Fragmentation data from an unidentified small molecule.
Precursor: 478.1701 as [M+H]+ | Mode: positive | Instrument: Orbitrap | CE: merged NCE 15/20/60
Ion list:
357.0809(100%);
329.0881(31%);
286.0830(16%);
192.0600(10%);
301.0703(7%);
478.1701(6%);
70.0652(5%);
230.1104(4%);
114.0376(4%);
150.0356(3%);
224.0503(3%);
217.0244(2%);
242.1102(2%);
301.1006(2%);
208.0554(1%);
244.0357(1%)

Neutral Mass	477.1635
Precursor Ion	C25H25FN5O2S+
Fragments	357.0809 C20H13N4OS+; 329.0881 C16H14FN4OS+; 70.0652 C4H8N+
Diagnostic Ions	70.0652 = pyrrolinium (proline/pyrrolidine immonium)
Formula	C25H24FN5O2S
Rdbe	16
Groups	amide; aniline nitrogen; benzene ring; pyrrolidine; thiazole; aryl fluoride
Smiles	O=C(Cn1nc(-c2ccc(F)cc2)c2sc(N3CCCC3)nc2c1=O)NCCc1ccccc1
